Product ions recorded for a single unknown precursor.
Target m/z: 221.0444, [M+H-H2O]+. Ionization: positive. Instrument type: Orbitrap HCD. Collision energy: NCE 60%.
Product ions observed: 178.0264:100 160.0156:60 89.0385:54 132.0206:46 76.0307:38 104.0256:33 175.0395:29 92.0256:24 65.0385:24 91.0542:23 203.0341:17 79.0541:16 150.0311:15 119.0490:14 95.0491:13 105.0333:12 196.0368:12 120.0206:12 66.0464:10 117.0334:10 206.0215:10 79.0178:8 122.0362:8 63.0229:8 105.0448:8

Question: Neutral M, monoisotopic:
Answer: 238.0477
Question: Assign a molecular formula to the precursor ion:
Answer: C11H9O5+
Question: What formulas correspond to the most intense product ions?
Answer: 178.0264 C9H6O4+, 160.0156 C9H4O3+, 132.0206 C8H4O2+, 89.0385 C7H5+, 76.0307 C6H4+
Question: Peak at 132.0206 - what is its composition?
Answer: C8H4O2+
Question: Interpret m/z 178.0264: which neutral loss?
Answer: C2H3O
Question: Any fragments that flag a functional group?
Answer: 91.0542 = benzyl/tropylium
Question: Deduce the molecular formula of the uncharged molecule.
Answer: C11H10O6
Question: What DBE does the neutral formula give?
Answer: 7
Question: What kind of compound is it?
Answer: Benzoic acids and derivatives
Question: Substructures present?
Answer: carboxylic acid, lactone, phenol, methoxy, benzene ring
Question: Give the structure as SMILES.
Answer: COc1cc2c(c(O)c1C(=O)O)C(=O)OCC2
